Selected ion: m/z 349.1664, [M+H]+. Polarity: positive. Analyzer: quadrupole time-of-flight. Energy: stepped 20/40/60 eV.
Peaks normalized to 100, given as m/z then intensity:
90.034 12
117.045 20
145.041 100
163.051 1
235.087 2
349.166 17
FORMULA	C20H20N4O2
SMILES	CN(C(=O)c1cccc2cn[nH]c12)C1CCN(Cc2ccccc2)C1=O
